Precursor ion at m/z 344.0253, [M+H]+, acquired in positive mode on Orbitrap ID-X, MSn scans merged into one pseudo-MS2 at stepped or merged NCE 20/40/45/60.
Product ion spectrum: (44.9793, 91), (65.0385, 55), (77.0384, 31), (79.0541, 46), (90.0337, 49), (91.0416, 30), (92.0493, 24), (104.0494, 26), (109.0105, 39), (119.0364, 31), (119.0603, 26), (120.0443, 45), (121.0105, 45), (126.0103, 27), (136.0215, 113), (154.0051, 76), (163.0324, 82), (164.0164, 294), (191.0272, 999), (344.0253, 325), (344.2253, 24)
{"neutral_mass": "343.0182", "precursor_ion": "C16H11ClN3O2S+", "fragments": "79.0541 C6H7+; 77.0384 C6H5+", "diagnostic_ions": "77.0384 = phenyl", "formula": "C16H10ClN3O2S", "rdbe": "13", "groups": "benzene ring, thiazole, aryl chloride", "name": "3-(4-chlorophenyl)-8-methyl-2H-[1,3,5]triazino[2,1-b][1,3]benzothiazole-2,4(3H)-dione", "smiles": "Cc1ccc2c(c1)sc1nc(=O)n(-c3ccc(Cl)cc3)c(=O)n12"}
